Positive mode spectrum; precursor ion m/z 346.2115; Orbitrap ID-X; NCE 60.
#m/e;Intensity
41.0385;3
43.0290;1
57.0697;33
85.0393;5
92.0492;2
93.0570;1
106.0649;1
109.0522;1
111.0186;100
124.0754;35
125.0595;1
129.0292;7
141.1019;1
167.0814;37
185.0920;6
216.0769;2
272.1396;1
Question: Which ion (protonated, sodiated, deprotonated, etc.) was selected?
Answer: [M+H]+
Question: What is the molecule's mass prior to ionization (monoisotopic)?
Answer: 345.2052
Question: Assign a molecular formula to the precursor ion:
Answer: C19H28N3O3+
Question: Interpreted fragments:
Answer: 167.0814 C8H11N2O2+; 124.0754 C7H10NO+; 57.0697 C4H9+
Question: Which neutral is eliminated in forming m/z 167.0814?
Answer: C11H17NO
Question: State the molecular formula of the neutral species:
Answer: C19H27N3O3
Question: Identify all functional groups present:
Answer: amide; methoxy; benzene ring; pyrazole
Question: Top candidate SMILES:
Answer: COc1cccc(NC(=O)c2cn(CC(C)C)nc2OCC(C)C)c1
